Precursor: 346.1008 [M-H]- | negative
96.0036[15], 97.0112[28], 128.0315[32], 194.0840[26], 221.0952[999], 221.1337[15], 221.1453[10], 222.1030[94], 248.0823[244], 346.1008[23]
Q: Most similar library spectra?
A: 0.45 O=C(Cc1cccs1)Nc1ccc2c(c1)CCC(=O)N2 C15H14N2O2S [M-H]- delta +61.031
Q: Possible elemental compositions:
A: C9H17ClF3N7O2 (-1.0 ppm), C20H17N3OS (-3.3 ppm), C12H15F6N3O2 (+3.5 ppm), C10H12F3N9O2 (+4.2 ppm); 45 CHNOPSFCl formulas within 5 ppm
Q: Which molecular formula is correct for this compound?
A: C20H17N3OS
Q: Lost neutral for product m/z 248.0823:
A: C5H6S
Q: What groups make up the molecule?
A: amide, benzene ring, thiophene, imidazole
Q: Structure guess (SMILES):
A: Cc1ccc2nc(-c3ccc(NC(=O)Cc4cccs4)cc3)[nH]c2c1
Q: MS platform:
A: Orbitrap ID-X
Q: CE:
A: NCE 60
